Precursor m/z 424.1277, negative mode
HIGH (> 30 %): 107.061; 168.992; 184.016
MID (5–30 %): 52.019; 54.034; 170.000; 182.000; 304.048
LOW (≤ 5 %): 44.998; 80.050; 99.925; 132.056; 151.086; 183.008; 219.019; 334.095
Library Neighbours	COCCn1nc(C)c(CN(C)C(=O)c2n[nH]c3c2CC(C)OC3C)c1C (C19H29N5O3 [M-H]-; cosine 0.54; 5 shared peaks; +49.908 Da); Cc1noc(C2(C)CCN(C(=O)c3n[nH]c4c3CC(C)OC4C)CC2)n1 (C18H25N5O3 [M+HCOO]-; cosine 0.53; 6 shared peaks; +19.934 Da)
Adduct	[M+HCOO]-
Formula	C18H22ClN3O4
Smiles	COc1cc(CNC(=O)c2n[nH]c3c2CC(C)OC3C)cc(Cl)c1OC
Instrument	Orbitrap ID-X
Collision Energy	60% (normalized)
